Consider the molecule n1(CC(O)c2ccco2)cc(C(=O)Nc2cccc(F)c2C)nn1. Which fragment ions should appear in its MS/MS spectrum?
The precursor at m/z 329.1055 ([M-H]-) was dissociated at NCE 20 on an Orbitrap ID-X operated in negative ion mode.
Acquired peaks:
strong (>30%)	65.998, 124.056 [C7H7FN-], 176.034
medium (5-30%)	148.056, 150.055, 187.067, 205.077, 219.068
weak (<5%)	301.098
